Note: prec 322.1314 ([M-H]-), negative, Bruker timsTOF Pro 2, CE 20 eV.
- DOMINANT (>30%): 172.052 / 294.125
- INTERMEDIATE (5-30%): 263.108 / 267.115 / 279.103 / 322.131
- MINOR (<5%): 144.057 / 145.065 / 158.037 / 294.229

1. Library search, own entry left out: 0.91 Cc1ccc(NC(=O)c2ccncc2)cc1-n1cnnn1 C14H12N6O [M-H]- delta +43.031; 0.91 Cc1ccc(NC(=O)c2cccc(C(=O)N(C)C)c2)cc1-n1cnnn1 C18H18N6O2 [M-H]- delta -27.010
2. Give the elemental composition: C17H17N5O2
3. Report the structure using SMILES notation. COCc1cccc(C(=O)Nc2ccc(C)c(-n3cnnn3)c2)c1
